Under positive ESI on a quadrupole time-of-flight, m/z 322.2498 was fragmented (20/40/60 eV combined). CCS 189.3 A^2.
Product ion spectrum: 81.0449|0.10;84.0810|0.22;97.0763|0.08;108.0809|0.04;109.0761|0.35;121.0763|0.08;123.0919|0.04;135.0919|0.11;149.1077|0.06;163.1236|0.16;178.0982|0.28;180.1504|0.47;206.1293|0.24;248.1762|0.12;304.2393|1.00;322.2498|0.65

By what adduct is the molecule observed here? [M+H]+
Which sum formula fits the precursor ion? C18H32N3O2+
Which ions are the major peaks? 304.2393 C18H30N3O+, 206.1293 C11H16N3O+, 180.1504 C10H18N3+, 178.0982 C9H12N3O+, 109.0761 C6H9N2+
Fragment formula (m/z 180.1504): C10H18N3+
Give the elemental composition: C18H31N3O2
Determine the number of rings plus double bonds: 5
Which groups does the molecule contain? amide, alcohol, piperidine, pyrazole
Q: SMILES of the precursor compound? CCn1cc(C2CCN(C(=O)CC(O)CC(C)(C)C)CC2)cn1
